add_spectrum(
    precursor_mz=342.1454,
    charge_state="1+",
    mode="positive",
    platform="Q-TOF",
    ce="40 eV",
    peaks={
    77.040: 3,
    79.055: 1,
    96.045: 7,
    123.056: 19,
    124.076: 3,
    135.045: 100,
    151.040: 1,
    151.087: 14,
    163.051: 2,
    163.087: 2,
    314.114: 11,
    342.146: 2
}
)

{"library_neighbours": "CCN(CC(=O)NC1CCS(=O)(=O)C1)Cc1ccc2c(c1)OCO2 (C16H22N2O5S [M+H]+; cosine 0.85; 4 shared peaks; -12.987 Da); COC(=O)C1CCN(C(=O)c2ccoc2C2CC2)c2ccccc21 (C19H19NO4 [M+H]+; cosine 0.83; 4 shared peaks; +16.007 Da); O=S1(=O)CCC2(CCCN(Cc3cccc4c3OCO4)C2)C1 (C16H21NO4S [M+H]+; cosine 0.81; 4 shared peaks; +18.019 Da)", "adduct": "[M+H]+", "neutral_mass": "341.1376", "formula": "C18H19N3O4", "fragments": "314.114 C16H16N3O4+; 151.087 C8H11N2O+; 135.045 C8H7O2+; 124.076 C7H10NO+; 123.056 C6H7N2O+", "smiles": "O=C(Cn1cnc(C2CCC2)cc1=O)NCc1ccc2c(c1)OCO2"}
